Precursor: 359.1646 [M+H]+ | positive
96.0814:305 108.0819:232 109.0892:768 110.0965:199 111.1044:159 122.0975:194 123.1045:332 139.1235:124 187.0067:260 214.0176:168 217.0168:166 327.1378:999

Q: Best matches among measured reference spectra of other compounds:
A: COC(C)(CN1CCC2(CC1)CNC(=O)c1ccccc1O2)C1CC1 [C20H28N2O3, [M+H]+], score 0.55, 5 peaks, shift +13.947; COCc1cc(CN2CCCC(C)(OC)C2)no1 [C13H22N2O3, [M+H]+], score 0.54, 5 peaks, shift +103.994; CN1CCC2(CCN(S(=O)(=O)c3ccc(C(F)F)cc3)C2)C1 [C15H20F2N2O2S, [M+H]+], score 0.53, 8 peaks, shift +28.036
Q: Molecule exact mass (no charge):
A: 358.1562
Q: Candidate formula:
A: C16H26N2O5S
Q: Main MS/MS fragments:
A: 327.1378 C15H23N2O4S+, 123.1045 C8H13N+, 109.0892 C7H11N+
Q: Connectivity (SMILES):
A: CNCCC1CCN(S(=O)(=O)c2c(C)oc(C)c2C(=O)OC)CC1
Q: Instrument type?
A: Bruker timsTOF Pro 2
Q: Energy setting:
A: 40 eV
Q: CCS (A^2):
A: 176.7
